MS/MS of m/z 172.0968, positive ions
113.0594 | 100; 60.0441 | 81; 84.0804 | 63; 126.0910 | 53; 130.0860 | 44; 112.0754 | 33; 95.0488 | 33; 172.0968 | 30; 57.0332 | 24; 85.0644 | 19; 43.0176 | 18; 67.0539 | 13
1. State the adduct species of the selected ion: [M+H]+
2. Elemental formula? C8H13NO3
3. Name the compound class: Organic acids and derivatives / Carboxylic acids and derivatives
4. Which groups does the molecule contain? carboxylic acid; amide
5. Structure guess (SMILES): CC(=O)NC(C)(C(=O)O)C1CC1
6. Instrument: Orbitrap ID-X
7. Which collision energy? 20% (normalized)
